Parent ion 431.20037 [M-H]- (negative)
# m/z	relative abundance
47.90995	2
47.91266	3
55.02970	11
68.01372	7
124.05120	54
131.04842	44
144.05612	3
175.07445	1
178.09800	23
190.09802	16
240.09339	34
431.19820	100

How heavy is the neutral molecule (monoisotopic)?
432.2074
Anyone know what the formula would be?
C24H25FN6O
Ring/double-bond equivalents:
15
What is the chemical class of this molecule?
Organoheterocyclic compounds / Benzimidazoles
Can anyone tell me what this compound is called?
Mizolastine
SMILES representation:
c1(N(C)C2CCN(c3nc4ccccc4n3Cc3ccc(F)cc3)CC2)nccc(=O)[nH]1
Which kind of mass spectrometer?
Orbitrap ID-X
CE:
merged NCE 20/30/60
